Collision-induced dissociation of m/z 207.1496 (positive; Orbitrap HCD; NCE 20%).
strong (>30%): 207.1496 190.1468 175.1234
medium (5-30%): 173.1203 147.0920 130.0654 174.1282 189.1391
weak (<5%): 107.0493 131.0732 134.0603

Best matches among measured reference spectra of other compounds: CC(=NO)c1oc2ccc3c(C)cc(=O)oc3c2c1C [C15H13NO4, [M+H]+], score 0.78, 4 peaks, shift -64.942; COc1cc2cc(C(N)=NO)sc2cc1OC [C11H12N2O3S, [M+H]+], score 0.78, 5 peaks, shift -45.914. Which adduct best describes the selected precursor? [M+H]+. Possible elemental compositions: C12H18N2O (+2.0 ppm), C9H19FN2O2 (-3.6 ppm). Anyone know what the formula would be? C12H18N2O. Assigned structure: CCCCc1ccc(N=CNO)c(C)c1.
